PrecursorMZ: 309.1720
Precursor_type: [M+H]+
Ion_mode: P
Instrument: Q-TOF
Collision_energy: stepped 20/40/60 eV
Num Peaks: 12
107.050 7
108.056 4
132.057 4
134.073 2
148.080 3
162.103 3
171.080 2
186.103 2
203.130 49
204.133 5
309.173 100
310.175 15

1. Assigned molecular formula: C18H20N4O
2. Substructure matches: benzene ring; pyrimidine
3. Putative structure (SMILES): Cc1nc(N2Cc3ccccc3OC(C)(C)C2)c2cc[nH]c2n1
